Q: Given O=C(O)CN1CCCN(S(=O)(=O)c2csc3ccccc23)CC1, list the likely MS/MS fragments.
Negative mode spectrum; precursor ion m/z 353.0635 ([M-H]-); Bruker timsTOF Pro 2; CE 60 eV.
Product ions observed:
Product m/z | 63.9639 | 64.9702 | 133.0115 | 135.0272 | 147.0154
relative abundance | 4 | 11 | 100 | 21 | 3
ann | O2S- | HO2S- | C8H5S- | C8H7S- | -
Collision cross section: 179.1
